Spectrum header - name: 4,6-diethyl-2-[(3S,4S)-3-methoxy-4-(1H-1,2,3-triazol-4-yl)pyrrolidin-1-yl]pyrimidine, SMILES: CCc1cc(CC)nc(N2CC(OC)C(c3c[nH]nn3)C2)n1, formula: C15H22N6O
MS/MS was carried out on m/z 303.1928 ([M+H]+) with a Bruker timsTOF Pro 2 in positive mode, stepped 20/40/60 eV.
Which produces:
<peaks>
'80.049': 11
'92.050': 7
'108.076': 7
'135.091': 6
'161.096': 8
'164.119': 33
'176.119': 22
'187.110': 8
'202.134': 23
'208.145': 6
'214.134': 10
'216.149': 5
'217.146': 5
'243.159': 12
'303.193': 100
</peaks>
CCS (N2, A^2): 175.5
